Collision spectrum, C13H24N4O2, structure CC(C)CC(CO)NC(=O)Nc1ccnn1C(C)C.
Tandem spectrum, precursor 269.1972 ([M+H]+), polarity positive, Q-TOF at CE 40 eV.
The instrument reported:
Major, 30-100%:
110.036 [C4H4N3O+]	84.057 [C3H6N3+]
Moderate, 5-30%:
83.087 [C6H11+]	118.123 [C6H16NO+]	82.041 [C3H4N3+]
Minor, 0-5%:
152.082 [C7H10N3O+]	126.103 [C6H12N3+]
